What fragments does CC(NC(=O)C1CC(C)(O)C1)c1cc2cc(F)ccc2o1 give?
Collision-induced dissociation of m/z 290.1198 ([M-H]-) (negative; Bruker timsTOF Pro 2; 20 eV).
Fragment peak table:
125.040;9 / 135.025;7 / 137.041;14 / 164.070;4 / 166.087;8 / 178.068;100 / 205.103;8 / 232.077;8 / 272.109;3 / 290.120;29
CCS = 171.7
